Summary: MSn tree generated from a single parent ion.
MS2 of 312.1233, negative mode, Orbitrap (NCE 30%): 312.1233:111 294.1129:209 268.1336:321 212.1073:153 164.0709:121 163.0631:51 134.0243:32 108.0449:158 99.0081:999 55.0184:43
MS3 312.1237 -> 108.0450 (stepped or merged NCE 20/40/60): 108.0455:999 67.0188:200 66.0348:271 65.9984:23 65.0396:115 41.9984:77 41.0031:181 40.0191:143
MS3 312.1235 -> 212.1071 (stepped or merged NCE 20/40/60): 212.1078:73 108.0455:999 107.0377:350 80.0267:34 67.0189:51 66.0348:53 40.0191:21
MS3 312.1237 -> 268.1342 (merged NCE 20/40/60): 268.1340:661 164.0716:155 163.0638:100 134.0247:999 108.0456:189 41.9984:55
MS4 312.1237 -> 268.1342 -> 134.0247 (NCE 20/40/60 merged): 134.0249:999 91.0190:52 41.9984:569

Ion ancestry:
C18H18NO4- -(C12H12O3)-> C6H6NO-
C18H18NO4- -(C4H4O3)-> C14H14NO-
C18H18NO4- -(CO2)-> C17H18NO2- -(C10H14)-> C7H4NO2-
Q: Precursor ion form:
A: [M-H]-
Q: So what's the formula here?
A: C18H19NO4
Q: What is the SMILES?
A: O=C(O)CCC(=O)Nc1cccc(OCCc2ccccc2)c1
